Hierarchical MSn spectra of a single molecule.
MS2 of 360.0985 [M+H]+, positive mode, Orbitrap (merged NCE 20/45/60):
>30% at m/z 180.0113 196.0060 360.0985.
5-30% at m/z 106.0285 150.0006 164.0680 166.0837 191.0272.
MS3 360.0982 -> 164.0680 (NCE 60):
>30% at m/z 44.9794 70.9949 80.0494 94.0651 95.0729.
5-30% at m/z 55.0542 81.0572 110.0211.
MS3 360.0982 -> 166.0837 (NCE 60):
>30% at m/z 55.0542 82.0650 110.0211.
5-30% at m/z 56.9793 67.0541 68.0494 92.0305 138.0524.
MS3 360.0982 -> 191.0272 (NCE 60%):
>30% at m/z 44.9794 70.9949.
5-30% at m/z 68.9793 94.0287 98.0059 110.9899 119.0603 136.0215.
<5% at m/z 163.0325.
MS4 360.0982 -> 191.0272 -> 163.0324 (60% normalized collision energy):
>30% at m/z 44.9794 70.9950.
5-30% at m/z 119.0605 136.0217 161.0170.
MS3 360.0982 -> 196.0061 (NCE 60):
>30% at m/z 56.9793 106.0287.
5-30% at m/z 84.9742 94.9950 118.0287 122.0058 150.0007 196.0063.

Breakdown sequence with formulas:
C15H17F3N3O2S+ -(C8H8N2O2S)-> C7H9F3N+
C15H17F3N3O2S+ -(C8H6N2O2S)-> C7H11F3N+
C15H17F3N3O2S+ -(C6H10F3NO)-> C9H7N2OS+ -(CO)-> C8H7N2S+
Chemical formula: C15H16F3N3O2S
2D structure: O=C(NCC1CCN(CC(F)(F)F)C1)c1csc(-c2ccoc2)n1
